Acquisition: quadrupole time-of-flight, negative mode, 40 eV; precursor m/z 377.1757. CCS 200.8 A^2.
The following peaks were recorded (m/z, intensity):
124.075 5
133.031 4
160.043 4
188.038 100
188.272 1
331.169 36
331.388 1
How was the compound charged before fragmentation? [M+HCOO]-
State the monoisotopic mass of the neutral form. 332.1770
Which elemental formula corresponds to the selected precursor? C16H29N2O6S-
Top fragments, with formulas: 331.169 C15H27N2O4S-, 188.038 C7H10NO3S-, 124.075 C7H10NO-
Annotation, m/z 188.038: C7H10NO3S-
Which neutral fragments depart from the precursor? CH2O2 (formic acid from the adduct) to 331.169
Neutral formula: C15H28N2O4S
Compute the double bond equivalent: 3
List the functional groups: sulfone; urea; morpholine
Please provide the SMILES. CC1(C)CN(C(=O)NCC2CCCS(=O)(=O)C2)CC(C)(C)O1
